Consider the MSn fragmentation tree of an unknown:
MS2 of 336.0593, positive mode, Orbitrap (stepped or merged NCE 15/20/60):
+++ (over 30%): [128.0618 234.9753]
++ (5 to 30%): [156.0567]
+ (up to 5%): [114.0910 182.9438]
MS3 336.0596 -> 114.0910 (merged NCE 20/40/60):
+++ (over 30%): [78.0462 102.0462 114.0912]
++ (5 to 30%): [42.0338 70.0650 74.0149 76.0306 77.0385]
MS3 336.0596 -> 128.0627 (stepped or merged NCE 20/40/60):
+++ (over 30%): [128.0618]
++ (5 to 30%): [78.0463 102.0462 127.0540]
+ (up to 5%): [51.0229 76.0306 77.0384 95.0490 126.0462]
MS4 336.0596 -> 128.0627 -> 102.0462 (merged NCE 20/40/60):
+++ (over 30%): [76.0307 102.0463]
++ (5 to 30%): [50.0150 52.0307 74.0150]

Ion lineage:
C16H19BrNO2+ -(C10H7BrO)-> C6H12NO+
C16H19BrNO2+ -(C6H11BrNO2)-> C10H8+ -(C2H2)-> C8H6+
{"adduct": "[M+H]+", "formula": "C16H18BrNO2", "name": "1-[5-(4-bromophenyl)furan-2-yl]-N-(tetrahydrofuran-2-ylmethyl)methanamine", "smiles": "c1(-c2ccc(CNCC3CCCO3)o2)ccc(Br)cc1"}
